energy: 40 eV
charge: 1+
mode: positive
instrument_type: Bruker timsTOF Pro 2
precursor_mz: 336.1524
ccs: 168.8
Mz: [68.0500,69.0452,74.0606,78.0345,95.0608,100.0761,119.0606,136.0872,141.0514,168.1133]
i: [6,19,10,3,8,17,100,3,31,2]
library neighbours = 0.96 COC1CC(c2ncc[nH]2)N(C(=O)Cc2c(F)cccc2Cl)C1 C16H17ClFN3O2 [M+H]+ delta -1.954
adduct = [M+H]+
formula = C17H19F2N3O2
smiles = COC1CC(c2ncc[nH]2)N(C(=O)CCc2cccc(F)c2F)C1
